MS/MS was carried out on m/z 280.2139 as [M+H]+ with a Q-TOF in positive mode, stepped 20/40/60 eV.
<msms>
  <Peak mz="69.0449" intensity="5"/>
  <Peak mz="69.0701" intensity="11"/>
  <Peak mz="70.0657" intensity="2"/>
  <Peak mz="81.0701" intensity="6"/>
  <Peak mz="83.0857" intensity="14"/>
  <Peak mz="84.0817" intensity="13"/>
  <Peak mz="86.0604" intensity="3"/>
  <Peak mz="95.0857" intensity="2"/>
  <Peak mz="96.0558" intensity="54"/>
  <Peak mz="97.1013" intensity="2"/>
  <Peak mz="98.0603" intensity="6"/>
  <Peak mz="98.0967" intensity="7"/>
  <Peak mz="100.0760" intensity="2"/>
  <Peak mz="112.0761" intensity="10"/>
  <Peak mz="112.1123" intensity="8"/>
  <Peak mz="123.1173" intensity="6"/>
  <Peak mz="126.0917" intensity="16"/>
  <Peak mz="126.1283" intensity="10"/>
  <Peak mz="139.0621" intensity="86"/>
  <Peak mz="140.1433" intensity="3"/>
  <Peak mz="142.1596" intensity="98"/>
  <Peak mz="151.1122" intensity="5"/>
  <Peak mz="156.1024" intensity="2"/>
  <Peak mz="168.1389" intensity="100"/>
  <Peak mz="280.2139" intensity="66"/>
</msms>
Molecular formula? C14H25N5O
Can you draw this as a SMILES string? CC(C)C1CCCN(C(=O)NCc2ncn(C)n2)CC1
